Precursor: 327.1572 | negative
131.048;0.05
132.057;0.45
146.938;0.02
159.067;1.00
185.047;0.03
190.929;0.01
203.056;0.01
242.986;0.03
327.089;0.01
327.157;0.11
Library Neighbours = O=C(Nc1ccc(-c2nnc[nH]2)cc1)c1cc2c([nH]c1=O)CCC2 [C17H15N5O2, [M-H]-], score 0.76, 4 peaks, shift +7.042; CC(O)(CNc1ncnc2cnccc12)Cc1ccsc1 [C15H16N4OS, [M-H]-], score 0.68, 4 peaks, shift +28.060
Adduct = [M-H]-
Candidate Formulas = C16H28N2OS2 (+0.5 ppm), C16H20N6O2 (-0.9 ppm), C18H23F3O2 (-1.6 ppm), C13H29O7P (-1.9 ppm); 20 CHNOPSFCl formulas within 5 ppm
Formula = C16H20N6O2
Precursor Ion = C16H19N6O2-
Groups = lactam, urea, pyridine, pyrazole
Smiles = c1cnccc1-n1cc(NC(=O)NCCC2CC(=O)N(C)C2)cn1
Instrument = Orbitrap ID-X
Collision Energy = merged NCE 20/30/60
